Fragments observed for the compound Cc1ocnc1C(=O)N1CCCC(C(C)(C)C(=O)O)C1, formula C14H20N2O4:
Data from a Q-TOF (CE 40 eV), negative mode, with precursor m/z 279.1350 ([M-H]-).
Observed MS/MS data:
65.999 3
82.030 50
107.050 2
109.041 2
154.124 9
170.119 100
198.113 8
198.119 3
251.138 2
279.136 7
Collision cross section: 165.5
